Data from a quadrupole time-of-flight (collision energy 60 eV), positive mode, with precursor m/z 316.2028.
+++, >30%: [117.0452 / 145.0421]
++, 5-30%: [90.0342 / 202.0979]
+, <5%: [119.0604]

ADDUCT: [M+H]+
FORMULA: C18H25N3O2
PRECURSOR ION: C18H26N3O2+
GROUPS: amide, alcohol, benzene ring, imidazole
SMILES: O=C(NCC(CO)CC1CCCCC1)c1ccc2[nH]cnc2c1
